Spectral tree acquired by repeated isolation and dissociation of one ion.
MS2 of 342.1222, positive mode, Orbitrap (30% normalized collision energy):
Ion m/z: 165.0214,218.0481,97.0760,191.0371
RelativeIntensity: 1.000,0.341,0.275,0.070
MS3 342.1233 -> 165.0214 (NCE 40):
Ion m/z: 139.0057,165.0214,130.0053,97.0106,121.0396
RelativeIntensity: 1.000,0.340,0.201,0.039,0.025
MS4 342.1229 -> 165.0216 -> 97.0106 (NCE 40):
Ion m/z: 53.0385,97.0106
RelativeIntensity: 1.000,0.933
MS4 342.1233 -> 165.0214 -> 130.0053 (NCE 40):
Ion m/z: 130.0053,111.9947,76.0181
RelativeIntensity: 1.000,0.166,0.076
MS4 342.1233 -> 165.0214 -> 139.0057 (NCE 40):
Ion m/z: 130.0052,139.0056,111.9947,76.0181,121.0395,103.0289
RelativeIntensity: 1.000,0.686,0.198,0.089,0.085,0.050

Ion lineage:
C16H17ClN7+ -(C8H11N5)-> C8H6ClN2+ -(C2H2)-> C6H4ClN2+
adduct	[M+H]+
formula	C16H16ClN7
smiles	CCc1nccn1Cc1cn(Cc2cn3cc(Cl)ccc3n2)nn1
